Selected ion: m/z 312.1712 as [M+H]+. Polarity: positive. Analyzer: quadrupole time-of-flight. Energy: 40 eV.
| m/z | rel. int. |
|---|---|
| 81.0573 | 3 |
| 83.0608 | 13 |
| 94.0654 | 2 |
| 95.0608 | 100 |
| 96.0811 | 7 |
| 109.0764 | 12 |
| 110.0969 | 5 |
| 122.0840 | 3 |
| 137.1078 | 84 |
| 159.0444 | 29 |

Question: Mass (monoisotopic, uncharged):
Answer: 311.1634
Question: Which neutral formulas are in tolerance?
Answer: C18H21N3O2 (+1.8 ppm), C11H18FN9O (+6.7 ppm), C13H27FNO4P (-7.2 ppm), C16H20F3N3 (+9.6 ppm); 26 CHNOPSFCl formulas within 10 ppm
Question: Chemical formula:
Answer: C18H21N3O2
Question: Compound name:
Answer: 7-methyl-N-[2-methyl-1-(1-methyl-1H-pyrazol-4-yl)propyl]-1-benzofuran-3-carboxamide
Question: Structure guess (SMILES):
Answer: Cc1cccc2c(C(=O)NC(c3cnn(C)c3)C(C)C)coc12
